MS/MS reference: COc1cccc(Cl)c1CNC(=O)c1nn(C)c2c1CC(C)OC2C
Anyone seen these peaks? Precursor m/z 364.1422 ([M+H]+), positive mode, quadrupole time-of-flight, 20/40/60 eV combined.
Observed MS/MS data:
364.1437 (0.09) (C18H23ClN3O3+)
193.0982 (0.09)
155.0271 (1.00) (C8H8ClO+)
149.0720 (0.08)
127.0318 (0.08) (C7H8Cl+)
125.0161 (0.63) (C7H6Cl+)
99.0004 (0.03) (C5H4Cl+)
91.0548 (0.04) (C7H7+)
89.0391 (0.06) (C7H5+)
Ion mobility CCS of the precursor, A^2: 186.2
